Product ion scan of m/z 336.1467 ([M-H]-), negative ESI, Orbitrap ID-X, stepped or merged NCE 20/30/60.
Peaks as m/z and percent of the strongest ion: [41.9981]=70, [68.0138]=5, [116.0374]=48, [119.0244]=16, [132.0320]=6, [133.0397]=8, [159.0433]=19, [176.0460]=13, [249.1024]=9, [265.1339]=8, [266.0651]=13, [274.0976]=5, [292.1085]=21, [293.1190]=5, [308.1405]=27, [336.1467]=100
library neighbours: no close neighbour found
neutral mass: 337.1539
candidate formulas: C18H19N5O2 (+0.3 ppm), C15H23ClF3N3 (+2.1 ppm), C10H23N7O4S (+2.2 ppm), C15H25F2NO3S (+4.9 ppm); 19 CHNOPSFCl formulas within 5 ppm
formula: C18H19N5O2
diagnostic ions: 41.9981 = cyanate
smiles: CC(C)(C)c1ccc(Oc2nnnn2-c2ccc(C(N)=O)cc2)cc1
name: 4-[5-(4-tert-butylphenoxy)-1H-tetraazol-1-yl]benzamide
